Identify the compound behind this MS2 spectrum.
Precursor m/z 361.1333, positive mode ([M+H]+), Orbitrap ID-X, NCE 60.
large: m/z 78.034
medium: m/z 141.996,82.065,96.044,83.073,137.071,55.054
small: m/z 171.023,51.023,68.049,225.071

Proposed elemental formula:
C17H20N4O3S
What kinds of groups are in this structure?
sulfonamide; pyridine; pyrrolidine
Assigned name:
3-cyclopropyl-6-{[1-(pyridine-3-sulfonyl)pyrrolidin-3-yl]methoxy}pyridazine
Canonical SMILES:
O=S(=O)(c1cccnc1)N1CCC(COc2ccc(C3CC3)nn2)C1
